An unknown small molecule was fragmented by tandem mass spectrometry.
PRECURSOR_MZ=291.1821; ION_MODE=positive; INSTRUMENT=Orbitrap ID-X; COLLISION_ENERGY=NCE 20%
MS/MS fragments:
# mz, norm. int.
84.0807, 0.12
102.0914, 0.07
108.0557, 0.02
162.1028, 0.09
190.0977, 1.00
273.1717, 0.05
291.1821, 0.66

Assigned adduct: [M+H]+. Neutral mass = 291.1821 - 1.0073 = 290.1748 Da.
Q: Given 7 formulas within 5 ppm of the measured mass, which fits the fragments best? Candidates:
C15H22N4O2 +1.9 ppm, 100%
C12H23FN4O3 -2.1 ppm, 18%
C13H27N2O3P -3.8 ppm, 18%
C10H23ClN8 +4.8 ppm, 83%
C15H22N4O2 accounts for m/z 102.0914 as C5H12NO+, something the runner-up C10H23ClN8 cannot do.
Top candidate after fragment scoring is C15H22N4O2 at +1.9 ppm with RDBE 7.
Subformula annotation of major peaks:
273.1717 C15H21N4O+, loss of water (H2O)
190.0977 C10H12N3O+, loss of C5H11NO
162.1028 C9H12N3+, loss of C6H11NO2
102.0914 C5H12NO+, loss of C10H11N3O
84.0807 C5H10N+, loss of C10H13N3O2; tetrahydropyridinium (piperidine type)
Proposed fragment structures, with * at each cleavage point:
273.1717 *CC1CCCN1C(=O)C1CCN(c2cnccn2)CC1
190.0977 *C(=O)C1CCN(c2cnccn2)CC1
162.1028 *C1CCN(c2cnccn2)CC1
102.0914 *N1CCCC1CO
Result: [(2R)-1-[1-(pyrazin-2-yl)piperidine-4-carbonyl]pyrrolidin-2-yl]methanol | C15H22N4O2 | O=C(C1CCN(c2cnccn2)CC1)N1CCCC1CO
